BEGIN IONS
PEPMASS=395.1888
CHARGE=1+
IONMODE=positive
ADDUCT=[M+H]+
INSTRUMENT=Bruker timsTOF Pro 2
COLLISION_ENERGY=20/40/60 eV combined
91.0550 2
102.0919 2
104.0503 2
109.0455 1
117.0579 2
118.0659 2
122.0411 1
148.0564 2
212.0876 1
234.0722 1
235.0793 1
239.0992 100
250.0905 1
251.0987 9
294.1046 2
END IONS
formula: C22H23FN4O2
fragments: 251.0987 C16H12FN2+; 239.0992 C15H12FN2+
smiles: O=C(NCc1cn(-c2ccccc2)nc1-c1ccc(F)cc1)NC1(CO)CCC1
